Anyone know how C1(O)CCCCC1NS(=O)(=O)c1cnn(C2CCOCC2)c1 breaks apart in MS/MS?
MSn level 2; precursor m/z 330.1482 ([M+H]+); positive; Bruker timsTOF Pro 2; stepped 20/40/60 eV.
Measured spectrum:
masses: [81.0710, 85.0662, 98.0972, 130.9917, 148.0184, 160.0180, 215.0492, 228.0807, 232.0761, 244.0760, 312.1380, 330.1493]
heights: [6.9, 6.3, 11.8, 26.7, 8.4, 7.8, 52.5, 16.7, 19.9, 15.9, 100.0, 47.1]
annotation: ["C6H9+", "C5H9O+", "C6H12N+", "C3H3N2O2S+", null, null, "C8H11N2O3S+", "C9H14N3O2S+", "C8H14N3O3S+", "C9H14N3O3S+", "C14H22N3O3S+", "C14H24N3O4S+"]
